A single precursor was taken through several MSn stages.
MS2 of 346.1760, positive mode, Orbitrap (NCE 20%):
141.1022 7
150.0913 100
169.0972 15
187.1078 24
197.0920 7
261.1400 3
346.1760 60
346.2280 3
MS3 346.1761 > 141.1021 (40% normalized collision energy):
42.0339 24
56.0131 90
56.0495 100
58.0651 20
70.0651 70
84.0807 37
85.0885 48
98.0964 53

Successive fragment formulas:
C18H24N3O4+ -(C11H11NO3)-> C7H13N2O+
Adduct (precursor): [M+H]+
Provide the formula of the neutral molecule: C18H23N3O4
Structure, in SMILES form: CCC1(CC)NC(=O)N(CC(=O)N2CCc3ccc(O)cc3C2)C1=O
